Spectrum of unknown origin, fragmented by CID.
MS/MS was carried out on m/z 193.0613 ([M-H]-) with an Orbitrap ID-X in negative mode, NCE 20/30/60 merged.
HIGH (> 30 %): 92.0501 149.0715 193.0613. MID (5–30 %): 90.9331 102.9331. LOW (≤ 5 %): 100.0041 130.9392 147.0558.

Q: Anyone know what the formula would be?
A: C9H10N2O3
Q: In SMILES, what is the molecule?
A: Nc1ccc(C(=O)NCC(=O)O)cc1
Q: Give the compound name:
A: 4-Aminohippuric acid
